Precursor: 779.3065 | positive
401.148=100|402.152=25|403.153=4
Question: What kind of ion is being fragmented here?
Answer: [2M+Na]+
Question: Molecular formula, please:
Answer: C22H22N2O4
Question: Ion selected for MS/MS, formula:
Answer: C44H44N4NaO8+
Question: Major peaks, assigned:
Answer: 401.148 C22H22N2NaO4+
Question: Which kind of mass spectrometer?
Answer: Bruker timsTOF Pro 2
Question: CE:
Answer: 20 eV
Question: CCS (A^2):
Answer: 262.7
